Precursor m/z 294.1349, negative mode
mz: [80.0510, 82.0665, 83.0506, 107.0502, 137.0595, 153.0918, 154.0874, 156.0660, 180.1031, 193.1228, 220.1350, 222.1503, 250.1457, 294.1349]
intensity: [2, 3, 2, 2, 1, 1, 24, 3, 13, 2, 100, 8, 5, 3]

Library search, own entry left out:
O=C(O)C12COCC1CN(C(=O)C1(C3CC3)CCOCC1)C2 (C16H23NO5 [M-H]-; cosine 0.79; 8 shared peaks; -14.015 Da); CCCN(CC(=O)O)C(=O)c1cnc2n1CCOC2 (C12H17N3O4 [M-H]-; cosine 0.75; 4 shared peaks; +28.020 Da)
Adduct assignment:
[M-H]-
Formula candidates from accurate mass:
C15H21NO5 (+0.7 ppm), C12H22FNO6 (-3.2 ppm), C8H18F5N5O (-3.3 ppm), C8H19ClFN9 (-4.8 ppm); 19 CHNOPSFCl formulas within 10 ppm
Candidate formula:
C15H21NO5
Exercise: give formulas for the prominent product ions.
250.1457 C14H20NO3-; 222.1503 C13H20NO2-; 220.1350 C13H18NO2-; 180.1031 C10H14NO2-; 154.0874 C8H12NO2-
Molecular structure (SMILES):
O1CC2CCCC2C1C(=O)N1CC2COCC2(C(=O)O)C1
Which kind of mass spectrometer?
Bruker timsTOF Pro 2
Which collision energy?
40 eV
CCS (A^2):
170.7
